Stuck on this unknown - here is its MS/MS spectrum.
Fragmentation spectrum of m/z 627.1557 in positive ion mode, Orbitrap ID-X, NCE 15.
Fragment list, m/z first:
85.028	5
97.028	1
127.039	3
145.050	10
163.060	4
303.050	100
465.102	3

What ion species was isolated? [M+H]+. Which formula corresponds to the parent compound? C27H30O17. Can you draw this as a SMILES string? O=c1c(OC2OC(COC3OC(CO)C(O)C(O)C3O)C(O)C(O)C2O)c(-c2ccc(O)c(O)c2)oc2cc(O)cc(O)c12. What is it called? Quercetin 3-gentiobioside.
